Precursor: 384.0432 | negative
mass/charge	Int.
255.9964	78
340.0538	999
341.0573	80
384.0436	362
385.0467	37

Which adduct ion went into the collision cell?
[M-H]-
Candidate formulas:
C15H16ClN3O5S (+1.4 ppm), C16H9ClFN7O2 (+3.8 ppm), C15H17FN3O2PS2 (+5.4 ppm), C16H14F3N3OS2 (-6.7 ppm); 181 CHNOPSFCl formulas within 10 ppm
Formula:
C15H16ClN3O5S
Proposed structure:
O=C(O)c1ccc(S(=O)(=O)Nc2ccn(C3CCOCC3)n2)c(Cl)c1
Instrument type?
Bruker timsTOF Pro 2
Energy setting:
20 eV
CCS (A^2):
177.7
